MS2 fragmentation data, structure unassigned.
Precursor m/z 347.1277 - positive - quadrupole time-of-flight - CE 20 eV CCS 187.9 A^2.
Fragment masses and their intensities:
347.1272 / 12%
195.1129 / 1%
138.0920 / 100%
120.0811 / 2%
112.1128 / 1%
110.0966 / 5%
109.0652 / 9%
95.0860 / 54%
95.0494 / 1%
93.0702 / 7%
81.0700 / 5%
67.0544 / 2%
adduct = [M+H]+
formula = C17H19ClN4O2
smiles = O=C(NCc1nc(-c2cccc(Cl)c2)no1)N1CCC2(CCC2)C1
name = N-{[3-(3-chlorophenyl)-1,2,4-oxadiazol-5-yl]methyl}-6-azaspiro[3.4]octane-6-carboxamide
